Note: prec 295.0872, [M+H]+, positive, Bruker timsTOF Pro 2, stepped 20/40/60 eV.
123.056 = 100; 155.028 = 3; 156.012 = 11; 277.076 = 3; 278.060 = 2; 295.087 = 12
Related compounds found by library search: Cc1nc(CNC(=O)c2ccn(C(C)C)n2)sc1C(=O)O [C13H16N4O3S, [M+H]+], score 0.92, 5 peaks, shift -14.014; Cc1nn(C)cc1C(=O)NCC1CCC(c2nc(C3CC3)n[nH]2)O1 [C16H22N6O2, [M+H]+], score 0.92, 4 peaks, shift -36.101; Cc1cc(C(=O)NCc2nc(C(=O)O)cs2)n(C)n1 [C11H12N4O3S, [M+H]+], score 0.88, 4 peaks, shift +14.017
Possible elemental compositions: C11H19ClN2O3S (-1.9 ppm), C12H14N4O3S (+4.3 ppm), C7H12F2N8OS (-8.0 ppm), C8H18Cl2F2N4O (-9.0 ppm); 51 CHNOPSFCl formulas within 10 ppm
What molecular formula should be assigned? C12H14N4O3S
Which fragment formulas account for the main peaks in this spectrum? 156.012 C6H6NO2S+; 123.056 C6H7N2O+
Output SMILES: c1(C(=O)O)sc(CNC(=O)c2cc(C)n(C)n2)nc1C
